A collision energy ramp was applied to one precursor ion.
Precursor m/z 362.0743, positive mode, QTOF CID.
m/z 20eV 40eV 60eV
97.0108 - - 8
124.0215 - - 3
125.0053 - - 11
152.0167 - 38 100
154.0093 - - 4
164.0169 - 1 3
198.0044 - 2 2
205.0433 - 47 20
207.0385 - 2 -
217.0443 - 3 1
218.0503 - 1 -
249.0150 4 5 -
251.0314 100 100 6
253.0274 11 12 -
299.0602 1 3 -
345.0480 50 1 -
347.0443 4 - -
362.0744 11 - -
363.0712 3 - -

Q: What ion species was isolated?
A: [M+H]+
Q: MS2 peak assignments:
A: 345.0480 C15H13N4O2S2+, 251.0314 C11H11N2OS2+, 205.0433 C10H9N2OS+
Q: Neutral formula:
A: C15H15N5O2S2
Q: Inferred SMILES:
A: NC(=O)c1cnn(CCc2nc3sc4c(c3c(=O)[nH]2)CCSC4)c1
